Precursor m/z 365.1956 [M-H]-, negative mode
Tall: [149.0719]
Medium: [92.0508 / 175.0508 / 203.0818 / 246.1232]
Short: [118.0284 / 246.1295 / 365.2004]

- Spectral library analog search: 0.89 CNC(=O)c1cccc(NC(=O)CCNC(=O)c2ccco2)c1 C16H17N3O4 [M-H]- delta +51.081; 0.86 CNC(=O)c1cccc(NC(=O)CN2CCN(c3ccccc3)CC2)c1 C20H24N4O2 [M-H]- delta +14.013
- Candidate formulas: C20H30O6 (-3.7 ppm), C13H27F5N4O2 (-6.9 ppm), C15H30N2O8 (+7.3 ppm), C17H27FN6S (+7.3 ppm), C21H26N4O2 (-7.4 ppm); 45 CHNOPSFCl formulas within 10 ppm
- Formula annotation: C21H26N4O2
- Label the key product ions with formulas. 246.1232 C13H16N3O2-; 203.0818 C11H11N2O2-; 175.0508 C9H7N2O2-; 149.0719 C8H9N2O-; 92.0508 C6H6N-
- Predicted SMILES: CNC(=O)c1cccc(NC(=O)C(C)N2CCN(C)c3ccccc3C2)c1
- Which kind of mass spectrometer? Bruker timsTOF Pro 2
- Which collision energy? 40 eV
- CCS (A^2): 198.5
